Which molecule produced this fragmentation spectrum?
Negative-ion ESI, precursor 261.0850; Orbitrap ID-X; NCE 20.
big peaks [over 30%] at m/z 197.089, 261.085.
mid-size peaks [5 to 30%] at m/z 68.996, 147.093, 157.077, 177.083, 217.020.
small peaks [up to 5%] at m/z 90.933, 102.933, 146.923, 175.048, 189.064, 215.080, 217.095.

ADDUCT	[M-H]-
FORMULA	C11H13F3N2O2
SMILES	CCC(C(=O)O)n1nc(C(F)(F)F)c2c1CCC2
